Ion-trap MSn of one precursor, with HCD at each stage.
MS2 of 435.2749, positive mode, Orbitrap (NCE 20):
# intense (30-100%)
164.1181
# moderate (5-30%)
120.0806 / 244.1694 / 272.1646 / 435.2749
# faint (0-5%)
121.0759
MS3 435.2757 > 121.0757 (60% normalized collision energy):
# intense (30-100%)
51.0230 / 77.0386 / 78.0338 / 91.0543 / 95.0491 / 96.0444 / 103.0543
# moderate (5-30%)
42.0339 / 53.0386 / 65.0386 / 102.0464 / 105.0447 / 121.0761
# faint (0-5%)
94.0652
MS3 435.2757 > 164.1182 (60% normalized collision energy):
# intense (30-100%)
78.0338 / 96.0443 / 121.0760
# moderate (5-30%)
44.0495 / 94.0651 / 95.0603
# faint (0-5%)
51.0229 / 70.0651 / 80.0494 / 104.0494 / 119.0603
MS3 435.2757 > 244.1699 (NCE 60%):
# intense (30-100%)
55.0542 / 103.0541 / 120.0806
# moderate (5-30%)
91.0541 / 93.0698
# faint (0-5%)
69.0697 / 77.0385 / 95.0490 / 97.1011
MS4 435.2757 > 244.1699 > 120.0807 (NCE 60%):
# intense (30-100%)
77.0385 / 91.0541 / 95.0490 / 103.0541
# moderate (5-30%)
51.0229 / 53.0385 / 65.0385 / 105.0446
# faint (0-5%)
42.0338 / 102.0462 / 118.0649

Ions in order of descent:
C26H35N4O2+ -(C19H26N2O2)-> C7H9N2+
C26H35N4O2+ -(C17H21NO2)-> C9H14N3+
C26H35N4O2+ -(C10H13N3O)-> C16H22NO+ -(C8H12O)-> C8H10N+
Question: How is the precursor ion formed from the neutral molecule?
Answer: [M+H]+
Question: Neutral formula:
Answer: C26H34N4O2
Question: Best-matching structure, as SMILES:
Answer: O=C(CC1CCCCC1)NC(Cc1ccccc1)C(=O)N1CCN(c2ccccn2)CC1
Question: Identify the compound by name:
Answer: 2-CYCLOHEXYL-N-{1-OXO-3-PHENYL-1-[4-(PYRIDIN-2-YL)PIPERAZIN-1-YL]PROPAN-2-YL}ACETAMIDE
